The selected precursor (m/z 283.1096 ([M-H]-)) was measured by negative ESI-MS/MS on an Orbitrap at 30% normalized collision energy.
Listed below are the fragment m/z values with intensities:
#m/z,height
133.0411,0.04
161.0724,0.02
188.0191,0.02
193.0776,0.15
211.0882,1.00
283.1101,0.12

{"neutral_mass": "284.1161", "precursor_ion": "C16H15N2O3-", "fragments": "211.0882 C13H11N2O-; 193.0776 C13H9N2-; 133.0411 C7H5N2O-", "formula": "C16H16N2O3", "rdbe": "10", "groups": "amide, methoxy, benzene ring", "smiles": "COCC(=O)Nc1ccccc1NC(=O)c1ccccc1"}
